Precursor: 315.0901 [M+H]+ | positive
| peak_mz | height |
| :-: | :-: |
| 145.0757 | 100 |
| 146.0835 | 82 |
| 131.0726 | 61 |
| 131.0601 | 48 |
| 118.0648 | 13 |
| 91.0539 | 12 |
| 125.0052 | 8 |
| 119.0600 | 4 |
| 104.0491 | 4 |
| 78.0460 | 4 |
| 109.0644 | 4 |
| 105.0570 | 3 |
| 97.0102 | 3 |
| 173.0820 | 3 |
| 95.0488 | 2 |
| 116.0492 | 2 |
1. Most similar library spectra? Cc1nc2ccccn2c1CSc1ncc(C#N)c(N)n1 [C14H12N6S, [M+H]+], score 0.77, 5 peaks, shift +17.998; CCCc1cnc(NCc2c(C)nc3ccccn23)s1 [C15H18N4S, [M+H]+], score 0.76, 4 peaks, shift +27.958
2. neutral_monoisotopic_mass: 314.0837
3. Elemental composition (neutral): C15H14N4O2S
4. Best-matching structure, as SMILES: S(=O)(=O)(Cc1nnnn1-c1ccc(C)cc1)c1ccccc1
5. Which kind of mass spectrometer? Orbitrap ID-X
6. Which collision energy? NCE 60%
